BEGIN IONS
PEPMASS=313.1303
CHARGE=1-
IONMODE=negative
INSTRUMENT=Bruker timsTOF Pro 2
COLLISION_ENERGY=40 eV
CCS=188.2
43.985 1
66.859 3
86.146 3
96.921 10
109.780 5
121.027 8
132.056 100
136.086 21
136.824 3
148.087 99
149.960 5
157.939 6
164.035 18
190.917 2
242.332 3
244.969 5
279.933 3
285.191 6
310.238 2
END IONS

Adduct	[M-H]-
Neutral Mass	314.1379
Precursor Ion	C16H17N4O3-
Fragments	148.087 C8H10N3-; 136.086 C7H10N3-; 132.056 C7H6N3-
Formula	C16H18N4O3
Smiles	Cc1nc(C2CCCCN2C(=O)c2ccc3c(c2)OCO3)n[nH]1
Name	1-(1,3-dioxaindane-5-carbonyl)-2-(5-methyl-1H-1,2,4-triazol-3-yl)piperidine
